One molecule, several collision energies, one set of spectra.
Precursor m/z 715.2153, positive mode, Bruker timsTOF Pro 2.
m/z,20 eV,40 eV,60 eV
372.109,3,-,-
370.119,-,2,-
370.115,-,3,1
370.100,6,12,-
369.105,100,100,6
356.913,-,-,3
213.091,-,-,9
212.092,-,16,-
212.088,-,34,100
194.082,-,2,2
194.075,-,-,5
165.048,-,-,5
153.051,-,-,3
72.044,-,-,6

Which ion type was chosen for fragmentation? [2M+Na]+. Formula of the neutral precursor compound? C18H16F2N2O3. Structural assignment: c1cc(F)c(C2CC(O)CN2Cc2cc(-c3ccco3)on2)cc1F. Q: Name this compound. 5-(2,5-difluorophenyl)-1-{[5-(furan-2-yl)-1,2-oxazol-3-yl]methyl}pyrrolidin-3-ol.
